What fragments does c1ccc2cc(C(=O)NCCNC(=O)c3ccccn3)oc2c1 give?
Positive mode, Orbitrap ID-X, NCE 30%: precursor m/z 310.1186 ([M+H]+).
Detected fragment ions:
[
123.055 = 3 [C6H7N2O+]
124.039 = 9
145.028 = 12 [C9H5O2+]
148.087 = 17 [C8H10N3+]
149.071 = 65 [C8H9N2O+]
159.042 = 2
187.086 = 8 [C11H11N2O+]
188.070 = 100 [C11H10NO2+]
192.077 = 5 [C9H10N3O2+]
292.108 = 13 [C17H14N3O2+]
310.118 = 4 [C17H16N3O3+]
]
